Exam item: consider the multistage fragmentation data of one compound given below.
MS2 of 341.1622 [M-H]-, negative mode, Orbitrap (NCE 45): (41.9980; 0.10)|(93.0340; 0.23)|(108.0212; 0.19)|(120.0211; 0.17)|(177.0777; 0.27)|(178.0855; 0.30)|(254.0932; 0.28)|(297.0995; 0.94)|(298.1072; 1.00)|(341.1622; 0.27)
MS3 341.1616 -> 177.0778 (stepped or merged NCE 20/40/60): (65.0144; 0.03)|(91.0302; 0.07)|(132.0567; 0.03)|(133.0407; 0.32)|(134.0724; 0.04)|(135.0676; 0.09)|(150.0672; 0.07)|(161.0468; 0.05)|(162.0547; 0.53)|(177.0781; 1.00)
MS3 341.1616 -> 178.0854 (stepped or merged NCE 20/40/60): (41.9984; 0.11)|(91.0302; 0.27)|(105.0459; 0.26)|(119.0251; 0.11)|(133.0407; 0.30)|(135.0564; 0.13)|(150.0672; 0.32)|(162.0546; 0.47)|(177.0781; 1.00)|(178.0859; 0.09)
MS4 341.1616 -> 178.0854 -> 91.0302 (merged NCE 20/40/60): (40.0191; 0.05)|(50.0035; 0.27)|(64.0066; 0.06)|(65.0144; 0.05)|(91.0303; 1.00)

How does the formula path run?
C18H21N4O3- -(C10H12O2)-> C8H9N4O-
C18H21N4O3- -(C10H11O2)-> C8H10N4O-
- So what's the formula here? C18H22N4O3
- Report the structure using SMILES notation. CC(C)Oc1ccc(C(=O)Nc2nn(C)c3c2C(C)CC(=O)N3)cc1
